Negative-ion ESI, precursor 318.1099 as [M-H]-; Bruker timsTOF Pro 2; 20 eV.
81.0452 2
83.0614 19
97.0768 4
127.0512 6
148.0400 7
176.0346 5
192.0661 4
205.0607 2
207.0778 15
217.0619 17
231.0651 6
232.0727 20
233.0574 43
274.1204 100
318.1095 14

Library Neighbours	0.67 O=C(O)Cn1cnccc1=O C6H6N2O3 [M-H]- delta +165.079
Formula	C15H17N3O5
Name	N-[(1,3-dioxaindan-5-yl)methyl]-2-[5-oxo-3-(propan-2-yl)-4,5-dihydro-1,2,4-oxadiazol-4-yl]acetamide
Smiles	CC(C)c1noc(=O)n1CC(=O)NCc1ccc2c(c1)OCO2
